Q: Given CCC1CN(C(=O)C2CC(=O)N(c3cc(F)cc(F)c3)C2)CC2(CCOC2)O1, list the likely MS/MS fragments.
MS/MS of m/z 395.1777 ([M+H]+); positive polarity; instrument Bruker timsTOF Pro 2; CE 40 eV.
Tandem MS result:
mz,intensity
83.0497,70
84.0815,6
102.0917,5
136.1124,5
142.0471,100
154.0875,6
154.1236,8
156.0634,7
168.0632,10
196.0580,31
226.1443,6
254.1396,22
